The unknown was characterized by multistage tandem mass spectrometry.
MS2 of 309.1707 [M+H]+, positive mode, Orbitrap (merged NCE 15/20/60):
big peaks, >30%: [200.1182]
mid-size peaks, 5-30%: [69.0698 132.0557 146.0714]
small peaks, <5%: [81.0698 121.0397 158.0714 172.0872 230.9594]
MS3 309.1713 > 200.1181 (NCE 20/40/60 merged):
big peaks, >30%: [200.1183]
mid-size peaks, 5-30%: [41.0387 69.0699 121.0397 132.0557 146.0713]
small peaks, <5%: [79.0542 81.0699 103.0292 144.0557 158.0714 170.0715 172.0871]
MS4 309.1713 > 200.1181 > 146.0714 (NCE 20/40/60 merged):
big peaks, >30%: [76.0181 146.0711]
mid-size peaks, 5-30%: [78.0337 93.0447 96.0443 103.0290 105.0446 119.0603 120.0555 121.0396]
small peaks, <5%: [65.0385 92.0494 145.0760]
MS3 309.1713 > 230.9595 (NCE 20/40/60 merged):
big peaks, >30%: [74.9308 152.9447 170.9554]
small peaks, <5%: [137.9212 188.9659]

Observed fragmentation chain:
C18H21N4O+ -(C6H7NO)-> C12H14N3+ -(C4H6)-> C8H8N3+
Formula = C18H20N4O
Smiles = Cc1cccnc1OCC1CCN(c2cccc(C#N)n2)CC1
